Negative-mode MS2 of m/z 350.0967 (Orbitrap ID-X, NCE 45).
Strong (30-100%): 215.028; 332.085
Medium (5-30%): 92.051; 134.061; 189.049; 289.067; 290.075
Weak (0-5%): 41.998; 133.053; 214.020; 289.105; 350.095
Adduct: [M-H]-
Neutral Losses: H2O (water) to 332.085
Formula: C19H17N3O2S
Class: Benzene and substituted derivatives / Anilides
Smiles: CC(=O)Nc1ccc(C(=O)Nc2cc(-c3cccs3)ccc2N)cc1
